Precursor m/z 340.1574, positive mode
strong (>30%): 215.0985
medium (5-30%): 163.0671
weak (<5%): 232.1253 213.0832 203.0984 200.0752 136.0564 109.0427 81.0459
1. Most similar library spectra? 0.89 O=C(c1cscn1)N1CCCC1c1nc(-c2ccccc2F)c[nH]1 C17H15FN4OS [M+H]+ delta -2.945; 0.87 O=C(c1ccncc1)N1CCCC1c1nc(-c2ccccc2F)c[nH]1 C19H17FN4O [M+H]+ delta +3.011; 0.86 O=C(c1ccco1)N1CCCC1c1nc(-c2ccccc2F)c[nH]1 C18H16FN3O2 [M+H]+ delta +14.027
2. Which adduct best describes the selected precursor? [M+H]+
3. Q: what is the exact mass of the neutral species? 339.1495
4. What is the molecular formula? C18H18FN5O
5. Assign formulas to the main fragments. 215.0985 C13H12FN2+, 200.0752 C12H9FN2+, 163.0671 C9H8FN2+
6. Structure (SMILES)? O=C(Cc1ccn[nH]1)N1CCCC1c1nc(-c2ccccc2F)c[nH]1
7. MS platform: Bruker timsTOF Pro 2
8. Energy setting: 40 eV
9. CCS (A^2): 176.9
